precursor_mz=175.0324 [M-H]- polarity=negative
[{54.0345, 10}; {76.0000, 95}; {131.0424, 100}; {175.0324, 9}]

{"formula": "C6H6F2N2O2", "fragments": "131.0424 C5H5F2N2-", "smiles": "Cn1nc(C(F)F)cc1C(=O)O", "name": "3-(DIFLUOROMETHYL)-1-METHYL-1H-PYRAZOLE-5-CARBOXYLIC ACID", "instrument": "Orbitrap ID-X", "collision_energy": "NCE 20"}
